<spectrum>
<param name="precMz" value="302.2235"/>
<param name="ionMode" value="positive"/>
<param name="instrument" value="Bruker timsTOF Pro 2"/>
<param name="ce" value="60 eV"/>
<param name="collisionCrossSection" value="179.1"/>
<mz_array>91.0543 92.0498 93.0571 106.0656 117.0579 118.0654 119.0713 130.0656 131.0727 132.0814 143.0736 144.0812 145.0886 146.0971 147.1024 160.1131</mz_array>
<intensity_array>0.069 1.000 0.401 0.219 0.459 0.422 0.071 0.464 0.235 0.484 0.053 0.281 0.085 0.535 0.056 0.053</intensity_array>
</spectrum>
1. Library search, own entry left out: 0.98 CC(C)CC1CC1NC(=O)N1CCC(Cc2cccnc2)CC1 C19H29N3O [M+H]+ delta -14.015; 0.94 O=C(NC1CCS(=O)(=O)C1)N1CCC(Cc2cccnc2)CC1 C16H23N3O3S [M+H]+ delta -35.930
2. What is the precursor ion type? [M+H]+
3. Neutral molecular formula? C18H27N3O
4. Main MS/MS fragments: 146.0971 C10H12N+; 132.0814 C9H10N+; 130.0656 C9H8N+; 117.0579 C8H7N+; 92.0498 C6H6N+
5. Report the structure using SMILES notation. CN(C(=O)N1CCC(Cc2cccnc2)CC1)C1CCCC1
